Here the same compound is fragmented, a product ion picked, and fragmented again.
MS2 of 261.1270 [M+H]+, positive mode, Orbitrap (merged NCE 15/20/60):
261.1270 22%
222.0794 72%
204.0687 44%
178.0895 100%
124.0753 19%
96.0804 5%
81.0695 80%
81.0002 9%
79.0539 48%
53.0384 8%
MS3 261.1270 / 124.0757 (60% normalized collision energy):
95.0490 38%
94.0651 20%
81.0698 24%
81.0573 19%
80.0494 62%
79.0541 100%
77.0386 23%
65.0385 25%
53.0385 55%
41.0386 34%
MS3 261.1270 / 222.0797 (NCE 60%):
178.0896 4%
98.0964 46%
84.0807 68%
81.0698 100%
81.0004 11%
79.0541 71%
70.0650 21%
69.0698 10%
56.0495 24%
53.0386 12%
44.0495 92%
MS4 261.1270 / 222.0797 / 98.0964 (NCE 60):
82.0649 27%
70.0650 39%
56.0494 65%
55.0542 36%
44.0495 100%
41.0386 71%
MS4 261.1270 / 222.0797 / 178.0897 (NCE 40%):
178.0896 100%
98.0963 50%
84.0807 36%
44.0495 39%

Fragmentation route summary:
C11H21N2O3S+, minus C4H11NO2S gives C7H10NO+
Question: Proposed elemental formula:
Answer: C11H20N2O3S
Question: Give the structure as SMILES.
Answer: CS(=O)(=O)CC1CCCN(C(=O)NC2CC2)C1
